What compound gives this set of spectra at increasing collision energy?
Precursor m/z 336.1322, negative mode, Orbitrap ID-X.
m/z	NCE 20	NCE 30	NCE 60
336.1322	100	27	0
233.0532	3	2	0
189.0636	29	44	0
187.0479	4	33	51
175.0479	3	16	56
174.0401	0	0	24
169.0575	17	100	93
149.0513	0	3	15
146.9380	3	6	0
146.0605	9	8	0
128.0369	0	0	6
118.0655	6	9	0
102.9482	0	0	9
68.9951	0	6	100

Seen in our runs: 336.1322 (C17H17F3N3O-) tops the low-energy scan, 68.9951 (CF3-) tops the high-energy scan.
Question: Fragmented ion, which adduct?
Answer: [M-H]-
Question: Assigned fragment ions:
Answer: 189.0636 C8H8F3N2-, 187.0479 C8H6F3N2-, 175.0479 C7H6F3N2-, 174.0401 C7H5F3N2-, 169.0575 C8H7F2N2-, 149.0513 C8H6FN2-, 68.9951 CF3-
Question: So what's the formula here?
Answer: C17H18F3N3O
Question: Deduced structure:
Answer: c1cccc(C(C)NC(=O)Cn2nc(C(F)(F)F)cc2C2CC2)c1
